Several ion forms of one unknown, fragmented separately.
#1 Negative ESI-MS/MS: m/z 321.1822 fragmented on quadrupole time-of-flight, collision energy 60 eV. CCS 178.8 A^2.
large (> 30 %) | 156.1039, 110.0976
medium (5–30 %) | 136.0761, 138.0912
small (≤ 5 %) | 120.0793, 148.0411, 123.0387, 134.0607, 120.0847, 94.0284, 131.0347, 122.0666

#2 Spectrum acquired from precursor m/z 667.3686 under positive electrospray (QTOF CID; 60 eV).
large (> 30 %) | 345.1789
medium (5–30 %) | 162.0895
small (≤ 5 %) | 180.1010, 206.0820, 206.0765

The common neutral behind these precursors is 322.1895 from 321.1822 as [M-H]-, 322.1897 from 667.3686 as [2M+Na]+.
{"formula": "C17H26N2O4", "fragments": "from the [M-H]- precursor, 156.1039 C8H14NO2-, 138.0912 C8H12NO-, 136.0761 C8H10NO-, 110.0976 C7H12N-", "smiles": "C(=O)(CC(C)c1c(C)noc1C)N1CCCCC1CCC(=O)O"}
